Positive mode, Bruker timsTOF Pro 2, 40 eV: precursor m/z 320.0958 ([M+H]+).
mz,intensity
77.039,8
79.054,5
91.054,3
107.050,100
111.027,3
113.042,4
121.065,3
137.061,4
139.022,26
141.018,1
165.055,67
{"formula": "C16H17NO4S", "smiles": "Cc1scc(C(=O)NCc2cccc(OCC(=O)O)c2)c1C", "name": "2-(3-{[(4,5-dimethylthiophen-3-yl)formamido]methyl}phenoxy)acetic acid"}
